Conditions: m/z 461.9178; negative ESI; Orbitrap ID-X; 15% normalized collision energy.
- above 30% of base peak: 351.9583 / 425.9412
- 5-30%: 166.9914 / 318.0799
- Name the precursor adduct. [M+Cl]-
- Formula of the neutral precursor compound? C14H10IN3O3S
- Identify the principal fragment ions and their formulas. 425.9412 C14H9IN3O3S-; 166.9914 C6H3N2O2S-
- Calc. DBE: 11
- Any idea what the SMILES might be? O=C(CSc1nnc(-c2ccco2)o1)Nc1ccc(I)cc1
